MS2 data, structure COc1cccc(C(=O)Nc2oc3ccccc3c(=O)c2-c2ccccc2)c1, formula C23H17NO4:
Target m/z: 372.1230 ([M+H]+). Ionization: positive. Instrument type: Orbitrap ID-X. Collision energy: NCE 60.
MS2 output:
239.070=3
180.113=2
135.044=100 (C8H7O2+)
125.059=59
107.049=6 (C7H7O+)
95.049=20 (C6H7O+)
92.025=7 (C6H4O+)
79.054=5 (C6H7+)
77.038=3 (C6H5+)
53.038=2
